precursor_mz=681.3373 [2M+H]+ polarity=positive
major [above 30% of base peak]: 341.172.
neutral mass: 340.1648
formula: C17H20N6O2
fragments: 341.172 C17H21N6O2+
instrument: Bruker timsTOF Pro 2
collision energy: 20 eV
ccs: 245.7
